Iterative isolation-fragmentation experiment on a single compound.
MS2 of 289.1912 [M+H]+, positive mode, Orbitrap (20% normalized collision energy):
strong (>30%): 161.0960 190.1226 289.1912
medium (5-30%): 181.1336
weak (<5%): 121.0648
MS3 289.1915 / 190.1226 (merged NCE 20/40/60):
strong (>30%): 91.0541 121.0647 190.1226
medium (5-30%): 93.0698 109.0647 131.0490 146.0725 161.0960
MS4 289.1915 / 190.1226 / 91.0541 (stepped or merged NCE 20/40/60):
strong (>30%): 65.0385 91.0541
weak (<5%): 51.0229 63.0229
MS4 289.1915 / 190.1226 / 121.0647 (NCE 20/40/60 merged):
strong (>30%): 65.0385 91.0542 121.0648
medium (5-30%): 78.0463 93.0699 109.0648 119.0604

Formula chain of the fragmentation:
C17H25N2O2+, minus C5H9NO gives C12H16NO+, minus C5H9NO gives C7H7+
C17H25N2O2+, minus C5H9NO gives C12H16NO+, minus C4H7N gives C8H9O+
Elemental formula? C17H24N2O2
Top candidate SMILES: COc1ccccc1C1CCCN1CC(=O)NCC1CC1
